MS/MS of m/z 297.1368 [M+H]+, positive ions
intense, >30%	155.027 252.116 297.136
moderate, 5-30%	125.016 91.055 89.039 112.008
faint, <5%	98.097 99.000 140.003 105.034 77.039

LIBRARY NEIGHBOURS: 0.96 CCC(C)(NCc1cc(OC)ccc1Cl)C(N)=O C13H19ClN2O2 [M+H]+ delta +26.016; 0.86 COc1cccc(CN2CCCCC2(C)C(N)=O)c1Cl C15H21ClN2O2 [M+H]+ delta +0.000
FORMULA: C15H21ClN2O2
PRECURSOR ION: C15H22ClN2O2+
DIAGNOSTIC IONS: 125.016 = chlorobenzyl; 91.055 = benzyl/tropylium
SMILES: COc1ccc(Cl)c(CN2CCCCC2(C)C(N)=O)c1
NAME: 1-[(2-chloro-5-methoxyphenyl)methyl]-2-methylpiperidine-2-carboxamide
INSTRUMENT: Bruker timsTOF Pro 2
COLLISION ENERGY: 20/40/60 eV combined
CCS: 165.7
